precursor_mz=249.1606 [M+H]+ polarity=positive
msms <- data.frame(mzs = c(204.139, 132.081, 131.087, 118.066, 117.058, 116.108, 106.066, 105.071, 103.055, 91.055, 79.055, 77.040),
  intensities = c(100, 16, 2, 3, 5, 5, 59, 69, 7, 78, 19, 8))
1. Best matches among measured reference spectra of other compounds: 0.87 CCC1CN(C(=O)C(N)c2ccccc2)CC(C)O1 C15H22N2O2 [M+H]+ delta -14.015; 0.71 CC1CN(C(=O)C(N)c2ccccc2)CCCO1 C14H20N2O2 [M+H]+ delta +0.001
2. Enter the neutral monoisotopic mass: 248.1525
3. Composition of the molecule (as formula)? C14H20N2O2
4. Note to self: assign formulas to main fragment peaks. 204.139 C13H18NO+, 132.081 C9H10N+, 106.066 C7H8N+, 91.055 C7H7+, 79.055 C6H7+
5. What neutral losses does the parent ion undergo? CH3NO (formamide (or NH3 + CO)) to 204.139
6. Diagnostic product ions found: 91.055 = benzyl/tropylium; 77.040 = phenyl
7. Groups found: amide, primary amine, benzene ring, morpholine
8. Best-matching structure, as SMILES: CCC1CN(C(=O)C(N)c2ccccc2)CCO1
9. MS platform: Bruker timsTOF Pro 2
10. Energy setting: 40 eV
11. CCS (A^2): 158.8
